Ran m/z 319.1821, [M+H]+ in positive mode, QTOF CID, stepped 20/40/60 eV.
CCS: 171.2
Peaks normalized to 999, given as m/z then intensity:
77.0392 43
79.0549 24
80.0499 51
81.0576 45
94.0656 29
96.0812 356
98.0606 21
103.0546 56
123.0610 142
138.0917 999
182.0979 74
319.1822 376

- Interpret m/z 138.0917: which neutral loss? C10H12FNO
- Composition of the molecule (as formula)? C18H23FN2O2
- Present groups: amide, benzene ring, aryl fluoride
- Best-matching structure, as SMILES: Cc1noc(C)c1C(C)(C)NC(=O)CC(C)c1ccc(F)cc1
